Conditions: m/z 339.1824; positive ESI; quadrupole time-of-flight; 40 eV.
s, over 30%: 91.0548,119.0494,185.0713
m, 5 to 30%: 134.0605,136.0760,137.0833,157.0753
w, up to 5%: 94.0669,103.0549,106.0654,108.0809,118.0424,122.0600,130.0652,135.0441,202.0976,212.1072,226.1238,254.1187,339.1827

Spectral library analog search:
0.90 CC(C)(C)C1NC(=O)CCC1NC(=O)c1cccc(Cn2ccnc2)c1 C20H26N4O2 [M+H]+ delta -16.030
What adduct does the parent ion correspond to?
[M+H]+
Best-fit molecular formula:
C19H22N4O2
Which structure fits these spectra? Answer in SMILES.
O=C1CCC(NC(=O)c2cccc(Cn3ccnc3)c2)C(C2CC2)N1
